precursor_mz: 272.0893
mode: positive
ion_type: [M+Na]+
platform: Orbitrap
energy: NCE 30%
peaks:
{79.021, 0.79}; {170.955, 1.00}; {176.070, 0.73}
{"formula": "C13H15NO4", "groups": "carboxylic acid; lactam; methoxy; benzene ring", "smiles": "C1CC(C(=O)O)CN(c2ccccc2OC)C1=O"}
